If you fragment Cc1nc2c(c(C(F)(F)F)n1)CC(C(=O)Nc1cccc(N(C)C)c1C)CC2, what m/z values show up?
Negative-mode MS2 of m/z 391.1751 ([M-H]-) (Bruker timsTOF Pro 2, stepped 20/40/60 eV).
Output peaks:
391.1738 : 1000 | 195.0742 : 326 | 149.1078 : 91 | 175.0679 : 54 | 215.0809 : 25
